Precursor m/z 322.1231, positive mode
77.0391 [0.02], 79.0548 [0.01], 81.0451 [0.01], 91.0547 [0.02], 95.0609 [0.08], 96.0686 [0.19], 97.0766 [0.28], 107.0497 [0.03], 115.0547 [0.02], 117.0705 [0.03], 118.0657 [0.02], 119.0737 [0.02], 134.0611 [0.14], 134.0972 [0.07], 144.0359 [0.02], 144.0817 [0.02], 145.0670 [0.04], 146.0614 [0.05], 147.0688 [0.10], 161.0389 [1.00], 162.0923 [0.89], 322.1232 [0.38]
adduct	[M+H]+
candidate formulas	C10H14F3N7O2 (-0.9 ppm), C15H19N3O3S (+3.5 ppm), C13H21F2N3S2 (+4.1 ppm), C15H22ClF2NS (+8.9 ppm); 53 CHNOPSFCl formulas within 10 ppm
formula	C15H19N3O3S
fragments	162.0923 C10H12NO+, 147.0688 C9H9NO+, 146.0614 C9H8NO+, 134.0972 C9H12N+, 134.0611 C8H8NO+, 97.0766 C5H9N2+, 96.0686 C5H8N2+, 95.0609 C5H7N2+
groups	aniline nitrogen, sulfonamide, benzene ring, pyrazole
smiles	Cc1ccc2c(c1)OC(C)CN2S(=O)(=O)c1c(C)n[nH]c1C
name	4-[(3,5-dimethyl-1H-pyrazol-4-yl)sulfonyl]-2,7-dimethyl-3,4-dihydro-2H-1,4-benzoxazine
instrument	Bruker timsTOF Pro 2
collision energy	20/40/60 eV combined
ccs	173.1
